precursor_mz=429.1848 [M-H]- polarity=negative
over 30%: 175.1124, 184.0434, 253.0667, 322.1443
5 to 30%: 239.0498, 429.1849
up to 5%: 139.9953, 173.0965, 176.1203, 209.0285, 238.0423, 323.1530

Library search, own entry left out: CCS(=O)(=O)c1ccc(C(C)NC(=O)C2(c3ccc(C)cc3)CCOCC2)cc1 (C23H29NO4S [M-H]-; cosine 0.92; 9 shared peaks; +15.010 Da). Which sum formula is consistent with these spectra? C23H30N2O4S. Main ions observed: 239.0498 C10H11N2O3S-; 184.0434 C8H10NO2S-; 175.1124 C12H15O-. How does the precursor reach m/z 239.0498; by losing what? C13H18O. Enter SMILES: Cc1ccc(C2(C(=O)NC(C)c3ccc(S(=O)(=O)N(C)C)cc3)CCOCC2)cc1. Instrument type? Bruker timsTOF Pro 2. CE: 40 eV. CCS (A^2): 202.2.
